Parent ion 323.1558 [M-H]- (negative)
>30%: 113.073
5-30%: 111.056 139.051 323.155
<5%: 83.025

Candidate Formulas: C14H29ClN2O2S (-2.3 ppm), C13H18F2N8 (+2.6 ppm), C15H24N4O2S (+3.3 ppm), C14H26ClFN2O3 (+4.6 ppm), C19H26ClFO (-7.9 ppm); 31 CHNOPSFCl formulas within 10 ppm
Formula: C15H24N4O2S
Precursor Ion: C15H23N4O2S-
Smiles: C1(NC(=O)CNC(=O)NC(C)c2nc(C(C)(C)C)cs2)CC1
Name: 2-({[1-(4-tert-butyl-1,3-thiazol-2-yl)ethyl]carbamoyl}amino)-N-cyclopropylacetamide
Instrument: Bruker timsTOF Pro 2
Collision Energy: stepped 20/40/60 eV
Ccs: 185.5
